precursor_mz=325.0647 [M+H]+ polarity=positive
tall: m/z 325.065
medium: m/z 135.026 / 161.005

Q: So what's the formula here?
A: C17H12N2O3S
Q: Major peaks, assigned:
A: 161.005 C9H5OS+, 135.026 C8H7S+
Q: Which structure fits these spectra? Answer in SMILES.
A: O=C1COc2ccc(NC(=O)c3cc4ccccc4s3)cc2N1
Q: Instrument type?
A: Orbitrap ID-X
Q: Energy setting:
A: NCE 20
